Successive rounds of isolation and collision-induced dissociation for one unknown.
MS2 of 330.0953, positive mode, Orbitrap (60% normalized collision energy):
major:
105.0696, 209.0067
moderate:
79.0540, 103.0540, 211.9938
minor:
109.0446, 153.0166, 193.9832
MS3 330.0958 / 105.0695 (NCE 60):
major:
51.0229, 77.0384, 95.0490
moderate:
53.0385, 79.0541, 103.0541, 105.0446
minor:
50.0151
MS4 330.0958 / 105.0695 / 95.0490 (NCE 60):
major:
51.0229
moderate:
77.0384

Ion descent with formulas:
C18H17FNO2S+, minus C10H8FNO2S gives C8H9+
{"adduct": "[M+H]+", "formula": "C18H16FNO2S", "smiles": "COc1c(C(=O)NC(C)c2ccccc2)sc2cccc(F)c12"}
